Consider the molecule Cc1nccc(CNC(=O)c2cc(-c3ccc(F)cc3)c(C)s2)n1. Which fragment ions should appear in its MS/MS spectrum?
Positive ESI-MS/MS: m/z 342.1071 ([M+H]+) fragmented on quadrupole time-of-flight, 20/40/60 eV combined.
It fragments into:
strong (>30%): 147.061 219.028 [C12H8FOS+]
medium (5-30%): 123.080 146.053 221.026 297.086 324.097 [C18H15FN3S+] 342.108 [C18H17FN3OS+]
Ion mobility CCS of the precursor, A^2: 187.0
